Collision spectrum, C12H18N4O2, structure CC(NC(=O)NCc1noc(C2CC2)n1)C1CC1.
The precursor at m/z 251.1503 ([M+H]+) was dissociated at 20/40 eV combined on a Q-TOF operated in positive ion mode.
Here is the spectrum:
[123.0896 | 14; 136.0392 | 23; 140.0829 | 100; 140.1186 | 41; 164.0556 | 24; 166.1019 | 25; 177.0687 | 25; 183.0792 | 16; 209.1074 | 22; 251.1530 | 25]
